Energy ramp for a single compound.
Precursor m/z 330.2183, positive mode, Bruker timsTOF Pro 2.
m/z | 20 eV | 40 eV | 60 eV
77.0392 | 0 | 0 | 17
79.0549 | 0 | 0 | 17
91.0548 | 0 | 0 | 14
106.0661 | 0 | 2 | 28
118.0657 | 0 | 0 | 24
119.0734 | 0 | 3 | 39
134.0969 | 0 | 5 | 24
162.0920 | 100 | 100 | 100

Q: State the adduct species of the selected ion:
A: [M+H]+
Q: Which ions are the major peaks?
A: 162.0920 C10H12NO+; 134.0969 C9H12N+; 119.0734 C8H9N+; 118.0657 C8H8N+; 106.0661 C7H8N+; 91.0548 C7H7+; 79.0549 C6H7+; 77.0392 C6H5+
Q: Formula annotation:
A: C19H27N3O2
Q: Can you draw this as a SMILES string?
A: C1CC1C(=O)NC1CCN(C(=O)c2ccc(N(C)CC)cc2)CC1
